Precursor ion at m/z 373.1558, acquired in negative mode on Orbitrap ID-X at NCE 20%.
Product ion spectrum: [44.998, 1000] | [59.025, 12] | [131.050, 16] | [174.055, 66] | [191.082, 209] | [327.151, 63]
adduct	[M+HCOO]-
candidate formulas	C15H30Cl2O3 (+1.2 ppm), C9H19F3N8O2 (-2.2 ppm), C12H29N2O4PS (-2.9 ppm), C13H26ClFN2O4 (+3.3 ppm), C19H21FN2O2 (-3.4 ppm); 22 CHNOPSFCl formulas within 5 ppm
formula	C19H21FN2O2
precursor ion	C20H22FN2O4-
fragments	327.151 C19H20FN2O2-, 191.082 C10H11N2O2-, 174.055 C10H8NO2-
rdbe	10
smiles	CC(Cc1ccccc1F)NC(=O)NC1Cc2ccccc2C1O
